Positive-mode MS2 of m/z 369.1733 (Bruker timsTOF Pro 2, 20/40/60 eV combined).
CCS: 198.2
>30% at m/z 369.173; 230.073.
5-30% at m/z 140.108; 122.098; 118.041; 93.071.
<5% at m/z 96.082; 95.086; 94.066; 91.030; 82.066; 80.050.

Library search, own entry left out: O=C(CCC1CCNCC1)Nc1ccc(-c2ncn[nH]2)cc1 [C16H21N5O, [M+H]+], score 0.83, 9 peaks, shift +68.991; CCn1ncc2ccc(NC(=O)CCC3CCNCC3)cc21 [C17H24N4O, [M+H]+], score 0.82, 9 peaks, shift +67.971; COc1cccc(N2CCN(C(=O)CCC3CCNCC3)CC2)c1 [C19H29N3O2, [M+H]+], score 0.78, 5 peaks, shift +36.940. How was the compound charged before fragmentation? [M+H]+. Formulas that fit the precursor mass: C14H29ClN4O3S (+3.1 ppm), C20H21FN4O2 (+3.2 ppm), C16H26F2O7 (+3.7 ppm), C18H31Cl2FO2 (-6.8 ppm), C22H24O5 (+9.9 ppm); 70 CHNOPSFCl formulas within 10 ppm. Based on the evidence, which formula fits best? C20H21FN4O2. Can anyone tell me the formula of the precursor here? C20H22FN4O2+. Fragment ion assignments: 230.073 C12H9FN3O+, 96.082 C6H10N+, 95.086 C7H11+. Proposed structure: Fc1ccc(Oc2ccc(-c3noc(CCC4CCNCC4)n3)cn2)cc1.
